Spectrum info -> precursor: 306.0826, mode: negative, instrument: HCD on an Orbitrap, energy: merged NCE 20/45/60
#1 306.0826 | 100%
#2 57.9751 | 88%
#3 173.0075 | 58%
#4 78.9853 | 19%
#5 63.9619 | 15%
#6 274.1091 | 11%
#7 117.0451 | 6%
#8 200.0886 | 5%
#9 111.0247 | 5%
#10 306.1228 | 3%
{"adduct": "[M-H]-", "neutral_mass": "307.0892", "candidate_formulas": "C17H19Cl2N (+1.4 ppm), C7H13F4N5O4 (-1.6 ppm), C16H13N5S (+2.3 ppm), C15H18ClN3S (-3.6 ppm), C10H20F3NO2S2 (+3.7 ppm); 22 CHNOPSFCl formulas within 5 ppm", "formula": "C16H13N5S", "groups": "benzene ring; pyridine; imidazole", "smiles": "c12ccccn1c(-c1n[nH]c(=S)n1-c1ccccc1)c(C)n2"}
